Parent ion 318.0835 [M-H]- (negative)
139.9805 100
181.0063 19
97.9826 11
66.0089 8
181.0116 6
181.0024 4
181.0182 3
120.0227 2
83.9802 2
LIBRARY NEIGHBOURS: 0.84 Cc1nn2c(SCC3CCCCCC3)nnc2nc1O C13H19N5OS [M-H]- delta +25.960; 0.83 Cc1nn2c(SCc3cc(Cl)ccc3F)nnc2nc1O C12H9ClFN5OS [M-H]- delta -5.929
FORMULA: C14H14FN5OS
PRECURSOR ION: C14H13FN5OS-
FRAGMENTS: 181.0063 C5H3N5OS-
NAME: 3-{[1-(4-fluorophenyl)propyl]sulfanyl}-6-methyl-[1,2,4]triazolo[4,3-b][1,2,4]triazin-7-ol
SMILES: CCC(Sc1nnc2nc(O)c(C)nn12)c1ccc(F)cc1
INSTRUMENT: Bruker timsTOF Pro 2
COLLISION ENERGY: 60 eV
CCS: 172.9
